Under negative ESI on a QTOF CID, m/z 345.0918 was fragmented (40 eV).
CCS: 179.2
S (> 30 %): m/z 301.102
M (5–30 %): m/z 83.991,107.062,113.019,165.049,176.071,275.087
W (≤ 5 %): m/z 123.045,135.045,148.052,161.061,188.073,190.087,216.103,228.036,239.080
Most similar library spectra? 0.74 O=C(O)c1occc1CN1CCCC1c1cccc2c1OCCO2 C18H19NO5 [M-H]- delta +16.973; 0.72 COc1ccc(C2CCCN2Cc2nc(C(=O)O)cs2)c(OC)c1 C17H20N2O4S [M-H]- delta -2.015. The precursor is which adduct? [M-H]-. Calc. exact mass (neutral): 346.0987. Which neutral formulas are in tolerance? C17H18N2O4S (+1.0 ppm), C13H22F3O3PS (+3.3 ppm), C10H12F6N6O (+4.0 ppm); 93 CHNOPSFCl formulas within 10 ppm. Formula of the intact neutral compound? C17H18N2O4S. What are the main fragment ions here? 301.102 C16H17N2O2S-; 275.087 C14H15N2O2S-; 176.071 C10H10NO2-; 165.049 C8H9N2S-; 83.991 C3H2NS-. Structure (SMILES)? O=C(O)c1csc(CN2CCCC2c2cccc3c2OCCO3)n1.
